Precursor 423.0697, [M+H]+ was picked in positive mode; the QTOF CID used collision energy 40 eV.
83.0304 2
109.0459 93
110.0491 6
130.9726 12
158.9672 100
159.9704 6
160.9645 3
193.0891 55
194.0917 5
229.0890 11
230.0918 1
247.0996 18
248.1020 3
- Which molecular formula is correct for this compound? C18H16ClFN4O3S
- Can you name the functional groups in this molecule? amide, sulfone, benzene ring, aryl fluoride, aryl chloride
- Assigned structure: O=C(CCS(=O)(=O)c1ccccc1Cl)Nc1ncn(Cc2cccc(F)c2)n1
